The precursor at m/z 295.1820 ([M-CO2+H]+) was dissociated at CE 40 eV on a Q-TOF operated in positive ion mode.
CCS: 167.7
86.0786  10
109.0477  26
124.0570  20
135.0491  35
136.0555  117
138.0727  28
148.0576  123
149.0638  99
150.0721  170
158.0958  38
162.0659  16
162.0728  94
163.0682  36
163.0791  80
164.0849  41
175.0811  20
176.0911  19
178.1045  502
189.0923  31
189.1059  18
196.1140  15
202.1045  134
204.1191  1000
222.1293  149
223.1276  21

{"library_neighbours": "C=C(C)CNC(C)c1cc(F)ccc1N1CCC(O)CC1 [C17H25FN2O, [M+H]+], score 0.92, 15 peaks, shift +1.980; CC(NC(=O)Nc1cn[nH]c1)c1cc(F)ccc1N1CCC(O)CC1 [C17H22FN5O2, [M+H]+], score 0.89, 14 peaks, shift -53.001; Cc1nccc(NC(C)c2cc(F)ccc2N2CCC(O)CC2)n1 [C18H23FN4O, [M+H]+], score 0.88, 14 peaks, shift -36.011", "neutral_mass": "338.1642", "formula": "C17H23FN2O4", "fragments": "222.1293 C13H17FNO+, 204.1191 C13H15FN+, 202.1045 C13H13FN+, 178.1045 C11H13FN+, 150.0721 C9H9FN+", "smiles": "CC(C(=O)O)C(=O)NC(C)c1cc(F)ccc1N1CCC(O)CC1"}
